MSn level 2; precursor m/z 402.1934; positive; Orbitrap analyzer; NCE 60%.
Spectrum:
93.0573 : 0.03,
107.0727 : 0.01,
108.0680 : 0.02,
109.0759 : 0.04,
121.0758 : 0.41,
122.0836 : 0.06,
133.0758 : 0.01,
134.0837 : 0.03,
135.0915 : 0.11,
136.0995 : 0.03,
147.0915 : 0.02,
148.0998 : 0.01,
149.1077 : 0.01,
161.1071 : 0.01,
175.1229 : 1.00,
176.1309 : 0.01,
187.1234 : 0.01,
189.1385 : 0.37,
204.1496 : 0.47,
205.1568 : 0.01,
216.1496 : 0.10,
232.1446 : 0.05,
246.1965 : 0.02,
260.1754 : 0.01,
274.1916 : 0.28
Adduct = [M+H]+
Formula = C22H28ClN3O2
Smiles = Cc1cc(N2CCC(CNC(=O)C(C)(C)Oc3ccc(Cl)cc3)CC2)ccn1
